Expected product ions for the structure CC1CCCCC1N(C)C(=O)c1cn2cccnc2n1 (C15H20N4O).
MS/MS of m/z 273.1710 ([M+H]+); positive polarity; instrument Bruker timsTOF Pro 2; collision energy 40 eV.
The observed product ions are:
118.041, 49 (C6H4N3+); 146.036, 999 (C7H4N3O+); 159.068, 188 (C8H7N4+); 177.078, 96 (C8H9N4O+)
Collision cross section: 166.6
